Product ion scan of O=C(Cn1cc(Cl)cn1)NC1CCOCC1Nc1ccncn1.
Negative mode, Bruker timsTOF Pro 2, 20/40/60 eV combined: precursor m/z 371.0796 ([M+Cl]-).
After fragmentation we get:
30-100%: [335.103 [C14H16ClN6O2-]]
5-30%: [193.110 [C9H13N4O-]; 219.089 [C10H11N4O2-]; 371.078]
0-5%: [94.041 [C4H4N3-]]
